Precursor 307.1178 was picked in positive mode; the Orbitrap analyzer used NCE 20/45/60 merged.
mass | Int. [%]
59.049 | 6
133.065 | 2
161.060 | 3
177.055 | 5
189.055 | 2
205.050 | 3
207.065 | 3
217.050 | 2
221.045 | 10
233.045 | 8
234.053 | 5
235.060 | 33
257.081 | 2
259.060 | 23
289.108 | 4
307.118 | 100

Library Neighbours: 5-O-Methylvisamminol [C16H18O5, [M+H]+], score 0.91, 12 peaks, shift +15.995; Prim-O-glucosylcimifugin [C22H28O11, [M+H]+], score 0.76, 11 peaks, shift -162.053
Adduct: [M+H]+
Neutral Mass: 306.1103
Formula: C16H18O6
Fragments: 259.060 C14H11O5+; 235.060 C12H11O5+; 233.045 C12H9O5+; 221.045 C11H9O5+; 59.049 C3H7O+
Class: Organoheterocyclic compounds > Benzopyrans > 1-benzopyrans
Np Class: Polyketides > Chromanes > Chromones
Smiles: COc1c2c(cc3oc(CO)cc(=O)c13)OC(C(C)(C)O)C2
Name: Cimifugin
Main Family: Apiaceae
